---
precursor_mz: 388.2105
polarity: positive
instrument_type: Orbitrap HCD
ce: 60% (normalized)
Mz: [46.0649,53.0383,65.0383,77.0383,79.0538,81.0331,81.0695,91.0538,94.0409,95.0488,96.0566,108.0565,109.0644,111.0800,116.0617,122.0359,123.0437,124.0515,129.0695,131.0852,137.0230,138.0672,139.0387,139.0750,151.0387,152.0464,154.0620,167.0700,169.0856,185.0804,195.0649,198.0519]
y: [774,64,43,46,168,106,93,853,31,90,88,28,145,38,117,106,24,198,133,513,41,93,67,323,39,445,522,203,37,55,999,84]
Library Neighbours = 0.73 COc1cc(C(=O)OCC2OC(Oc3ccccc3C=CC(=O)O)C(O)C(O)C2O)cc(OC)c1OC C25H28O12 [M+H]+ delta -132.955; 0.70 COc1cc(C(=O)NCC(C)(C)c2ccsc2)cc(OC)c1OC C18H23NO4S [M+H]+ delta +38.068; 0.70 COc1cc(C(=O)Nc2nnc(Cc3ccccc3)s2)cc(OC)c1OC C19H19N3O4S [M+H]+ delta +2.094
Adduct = [M+H]+
Candidate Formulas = C17H29F4NO4 (-0.1 ppm), C16H30N5O4P (-0.8 ppm), C15H34FN3O3S2 (+1.7 ppm), C22H29NO5 (-3.5 ppm); 28 CHNOPSFCl formulas within 5 ppm
Formula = C22H29NO5
Fragments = 195.0649 C10H11O4+, 167.0700 C9H11O3+, 154.0620 C8H10O3+, 152.0464 C8H8O3+, 139.0750 C8H11O2+, 131.0852 C10H11+, 91.0538 C7H7+, 46.0649 C2H8N+
Smiles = CCC(COC(=O)c1cc(OC)c(OC)c(OC)c1)(c1ccccc1)N(C)C
